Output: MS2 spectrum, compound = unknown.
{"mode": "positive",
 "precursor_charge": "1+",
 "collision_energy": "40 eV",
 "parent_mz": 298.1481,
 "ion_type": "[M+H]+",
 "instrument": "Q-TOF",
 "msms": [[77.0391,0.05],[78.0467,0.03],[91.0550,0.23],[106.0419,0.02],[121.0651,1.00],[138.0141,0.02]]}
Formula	C15H23NO3S
Smiles	O(C)c1cccc(CS(=O)C(C)C(=O)NC(C)(C)C)c1
